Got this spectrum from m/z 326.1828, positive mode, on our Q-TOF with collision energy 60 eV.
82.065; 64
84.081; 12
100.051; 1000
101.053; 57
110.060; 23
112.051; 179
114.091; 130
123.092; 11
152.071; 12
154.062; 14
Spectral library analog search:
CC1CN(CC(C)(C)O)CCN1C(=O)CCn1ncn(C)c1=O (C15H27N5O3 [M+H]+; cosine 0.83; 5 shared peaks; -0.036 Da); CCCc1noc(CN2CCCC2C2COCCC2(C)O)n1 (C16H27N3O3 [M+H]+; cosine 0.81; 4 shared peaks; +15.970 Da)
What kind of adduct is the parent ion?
[M+H]+
What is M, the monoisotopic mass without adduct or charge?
325.1750
Formula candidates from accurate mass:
C14H23N5O4 (+1.6 ppm), C12H25F2N5OS (+2.3 ppm), C16H27ClF3N (-8.9 ppm); 25 CHNOPSFCl formulas within 10 ppm
Proposed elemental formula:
C14H23N5O4
Annotated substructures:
amide, methoxy, pyrrolidine
Resolved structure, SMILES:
CNC(=O)C1(COC)CCCN1C(=O)CCn1ncn(C)c1=O
